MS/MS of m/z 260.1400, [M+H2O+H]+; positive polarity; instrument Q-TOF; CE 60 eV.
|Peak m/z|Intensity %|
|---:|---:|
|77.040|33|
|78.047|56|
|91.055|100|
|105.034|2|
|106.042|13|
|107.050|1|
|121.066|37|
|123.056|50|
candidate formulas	C14H15N3O (+2.7 ppm), C12H20NO2P (-4.2 ppm), C10H21ClFNO2 (-9.6 ppm); 11 CHNOPSFCl formulas within 10 ppm
formula	C14H15N3O
fragments	123.056 C6H7N2O+; 91.055 C7H7+; 78.047 C6H6+; 77.040 C6H5+
diagnostic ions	91.055 = benzyl/tropylium; 77.040 = phenyl
smiles	Cc1ccc2c(c1)CCN2C(=O)Cn1ccnc1
